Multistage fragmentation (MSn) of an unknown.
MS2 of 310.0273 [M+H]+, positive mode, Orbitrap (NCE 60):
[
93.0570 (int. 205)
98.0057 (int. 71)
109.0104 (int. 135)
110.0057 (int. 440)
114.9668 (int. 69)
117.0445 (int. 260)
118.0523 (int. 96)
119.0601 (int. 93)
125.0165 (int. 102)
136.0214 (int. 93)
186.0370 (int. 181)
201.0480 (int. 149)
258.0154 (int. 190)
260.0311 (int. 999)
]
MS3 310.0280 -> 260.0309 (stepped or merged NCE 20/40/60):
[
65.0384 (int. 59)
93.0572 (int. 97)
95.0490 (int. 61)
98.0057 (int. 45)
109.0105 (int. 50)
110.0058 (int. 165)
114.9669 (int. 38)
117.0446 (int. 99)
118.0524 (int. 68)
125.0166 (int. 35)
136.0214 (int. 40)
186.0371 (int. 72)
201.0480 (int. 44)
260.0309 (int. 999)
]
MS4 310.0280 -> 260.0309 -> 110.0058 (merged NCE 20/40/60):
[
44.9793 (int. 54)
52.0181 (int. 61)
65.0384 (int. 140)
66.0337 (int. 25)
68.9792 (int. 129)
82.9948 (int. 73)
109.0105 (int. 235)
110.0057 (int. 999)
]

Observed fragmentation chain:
C13H10F2N3S2+ -(CF2)-> C12H10N3S2+
Write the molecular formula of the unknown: C13H9F2N3S2. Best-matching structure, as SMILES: FC(F)Sc1nnc(-c2cccs2)n1-c1ccccc1. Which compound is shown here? 3-[(difluoromethyl)thio]-4-phenyl-5-(2-thienyl)-4H-1,2,4-triazole.
